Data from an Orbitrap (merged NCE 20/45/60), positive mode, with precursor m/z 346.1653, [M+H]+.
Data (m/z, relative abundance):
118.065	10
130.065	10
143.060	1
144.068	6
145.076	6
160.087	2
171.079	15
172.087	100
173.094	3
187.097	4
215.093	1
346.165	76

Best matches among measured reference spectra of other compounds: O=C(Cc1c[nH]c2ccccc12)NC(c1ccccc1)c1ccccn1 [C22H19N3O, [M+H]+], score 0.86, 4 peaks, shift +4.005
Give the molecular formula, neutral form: C20H19N5O
Ion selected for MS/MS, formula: C20H20N5O+
What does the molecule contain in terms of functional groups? amide; benzene ring; pyridine; indole; pyrazole
Proposed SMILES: Cn1nccc1-c1ccc(CNC(=O)Cn2ccc3ccccc32)cn1
